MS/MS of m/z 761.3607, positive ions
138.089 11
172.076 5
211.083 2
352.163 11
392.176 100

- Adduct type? [2M+Na]+
- Neutral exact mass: 369.1864
- Which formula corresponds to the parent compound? C18H25F2N3O3
- Label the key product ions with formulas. 172.076 C11H10NO+; 138.089 C6H13NNaO+
- Identify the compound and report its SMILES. CC1CCN(C(=O)NC2CCN(c3ccccc3OC(F)F)C2)C1CO
- Which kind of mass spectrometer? Bruker timsTOF Pro 2
- Energy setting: stepped 20/40/60 eV
- CCS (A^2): 257.7
